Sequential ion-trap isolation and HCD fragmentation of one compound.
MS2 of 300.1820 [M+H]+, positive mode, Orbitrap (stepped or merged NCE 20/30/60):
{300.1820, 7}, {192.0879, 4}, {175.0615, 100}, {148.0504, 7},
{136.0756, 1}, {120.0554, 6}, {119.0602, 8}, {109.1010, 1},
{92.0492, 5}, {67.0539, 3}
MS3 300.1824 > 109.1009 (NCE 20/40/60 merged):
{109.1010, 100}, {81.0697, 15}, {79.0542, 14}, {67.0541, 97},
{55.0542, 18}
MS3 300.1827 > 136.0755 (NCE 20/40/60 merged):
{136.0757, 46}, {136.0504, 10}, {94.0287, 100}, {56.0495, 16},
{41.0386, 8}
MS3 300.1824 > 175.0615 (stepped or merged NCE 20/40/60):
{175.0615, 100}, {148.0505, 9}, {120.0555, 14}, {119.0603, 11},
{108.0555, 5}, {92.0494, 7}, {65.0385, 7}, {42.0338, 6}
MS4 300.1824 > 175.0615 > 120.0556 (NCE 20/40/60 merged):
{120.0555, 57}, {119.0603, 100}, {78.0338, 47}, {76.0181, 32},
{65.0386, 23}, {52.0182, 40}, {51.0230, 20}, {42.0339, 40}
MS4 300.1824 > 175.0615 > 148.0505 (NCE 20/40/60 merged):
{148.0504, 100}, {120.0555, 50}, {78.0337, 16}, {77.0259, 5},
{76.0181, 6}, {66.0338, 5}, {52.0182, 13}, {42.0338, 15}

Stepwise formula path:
C16H22N5O+ -(C8H9N5O)-> C8H13+
C16H22N5O+ -(C8H12N4)-> C8H10NO+
C16H22N5O+ -(C8H15N)-> C8H7N4O+ -(C2HNO)-> C6H6N3+
C16H22N5O+ -(C8H15N)-> C8H7N4O+ -(CHN)-> C7H6N3O+
Question: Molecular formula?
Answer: C16H21N5O
Question: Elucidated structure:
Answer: Cn1ccc(-c2[nH]ncc2C(=O)NC2CC23CCCCC3)n1
